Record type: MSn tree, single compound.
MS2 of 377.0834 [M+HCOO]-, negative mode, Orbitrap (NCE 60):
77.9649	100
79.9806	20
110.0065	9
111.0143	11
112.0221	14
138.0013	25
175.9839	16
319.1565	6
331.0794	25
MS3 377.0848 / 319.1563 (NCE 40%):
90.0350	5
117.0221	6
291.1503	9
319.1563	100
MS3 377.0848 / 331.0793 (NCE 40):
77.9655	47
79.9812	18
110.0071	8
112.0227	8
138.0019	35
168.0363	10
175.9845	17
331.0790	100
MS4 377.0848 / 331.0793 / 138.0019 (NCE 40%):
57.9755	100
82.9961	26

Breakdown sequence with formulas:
C14H21N2O6S2-, minus CH2O2 gives C13H19N2O4S2-
Question: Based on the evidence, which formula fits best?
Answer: C13H20N2O4S2
Question: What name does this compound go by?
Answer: N,3-dimethyl-N-[(oxan-3-yl)methyl]-5-sulfamoylthiophene-2-carboxamide
Question: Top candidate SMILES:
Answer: C1CCC(CN(C)C(=O)c2sc(S(N)(=O)=O)cc2C)CO1
